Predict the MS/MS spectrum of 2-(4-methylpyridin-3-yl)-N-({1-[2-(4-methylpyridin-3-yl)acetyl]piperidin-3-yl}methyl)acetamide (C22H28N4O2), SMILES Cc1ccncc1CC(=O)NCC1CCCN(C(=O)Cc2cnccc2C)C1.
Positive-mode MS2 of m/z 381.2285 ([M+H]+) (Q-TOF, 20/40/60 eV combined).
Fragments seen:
381.229 (Intensität 100)
134.061 (Intensität 72)
106.065 (Intensität 31)
115.123 (Intensität 20)
98.097 (Intensität 12)
248.177 (Intensität 11)
79.055 (Intensität 3)
77.040 (Intensität 2)
